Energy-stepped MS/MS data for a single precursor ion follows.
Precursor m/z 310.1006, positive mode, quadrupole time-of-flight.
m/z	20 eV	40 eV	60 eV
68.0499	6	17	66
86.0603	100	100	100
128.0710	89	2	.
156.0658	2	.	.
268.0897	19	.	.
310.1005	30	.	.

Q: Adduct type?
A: [M+H]+
Q: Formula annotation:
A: C14H13F2N3O3
Q: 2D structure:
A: CC(=O)N1CC(O)CC1c1nc(-c2ccc(F)c(F)c2)no1
